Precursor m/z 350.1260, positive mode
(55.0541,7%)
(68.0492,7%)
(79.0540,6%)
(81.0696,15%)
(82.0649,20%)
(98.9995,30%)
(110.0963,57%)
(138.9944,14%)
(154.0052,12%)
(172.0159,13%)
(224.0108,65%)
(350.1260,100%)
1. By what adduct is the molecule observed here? [M+H]+
2. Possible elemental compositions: C13H18F3N5OS (+0.9 ppm), C17H20ClN3O3 (-1.7 ppm), C11H20F4N3O3P (+2.5 ppm), C10H16F5N5O3 (+4.0 ppm), C18H15F4N3 (-4.3 ppm); 39 CHNOPSFCl formulas within 5 ppm
3. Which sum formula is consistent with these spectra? C17H20ClN3O3
4. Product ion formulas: 224.0108 C10H7ClNO3+; 154.0052 C7H5ClNO+; 138.9944 C7H4ClO+; 110.0963 C7H12N+; 98.9995 C5H4Cl+; 82.0649 C5H8N+; 81.0696 C6H9+; 68.0492 C4H6N+
5. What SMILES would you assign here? CN1C(=O)COc2c(C(=O)NC3CN4CCC3CC4)cc(Cl)cc21
6. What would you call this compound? Azasetron
7. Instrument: Orbitrap ID-X, MSn scans merged into one pseudo-MS2
8. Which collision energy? NCE 20/40/45/60 merged
